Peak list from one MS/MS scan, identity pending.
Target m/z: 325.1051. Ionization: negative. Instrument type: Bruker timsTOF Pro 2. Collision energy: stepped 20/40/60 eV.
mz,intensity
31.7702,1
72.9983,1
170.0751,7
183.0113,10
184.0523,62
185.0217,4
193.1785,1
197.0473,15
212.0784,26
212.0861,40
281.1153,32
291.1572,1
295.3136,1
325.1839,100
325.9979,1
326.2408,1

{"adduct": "[M-H]-", "formula": "C15H14N6O3", "smiles": "O=C(CCn1cncn1)Nc1cccc(-n2ccc(C(=O)O)n2)c1", "name": "1-{3-[3-(1H-1,2,4-triazol-1-yl)propanamido]phenyl}-1H-pyrazole-3-carboxylic acid"}
